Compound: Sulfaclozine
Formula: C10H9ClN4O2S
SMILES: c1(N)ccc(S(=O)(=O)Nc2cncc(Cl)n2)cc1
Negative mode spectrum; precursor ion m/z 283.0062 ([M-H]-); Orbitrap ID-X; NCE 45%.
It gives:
# Major, above 30% of base peak
156.0121 155.0043 107.0373 107.0121 92.0251 65.0141 64.0063
# Moderate, 5-30%
283.0056 91.0422 90.0091 63.9621
